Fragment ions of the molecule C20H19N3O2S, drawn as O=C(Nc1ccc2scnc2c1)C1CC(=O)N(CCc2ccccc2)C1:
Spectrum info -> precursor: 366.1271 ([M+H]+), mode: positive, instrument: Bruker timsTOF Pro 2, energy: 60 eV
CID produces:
205.043 (9) [C10H9N2OS+]
152.017 (3)
151.033 (13) [C7H7N2S+]
134.097 (2) [C9H12N+]
105.070 (100) [C8H9+]
103.055 (14) [C8H7+]
79.055 (16) [C6H7+]
77.039 (15) [C6H5+]
Collision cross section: 188.1
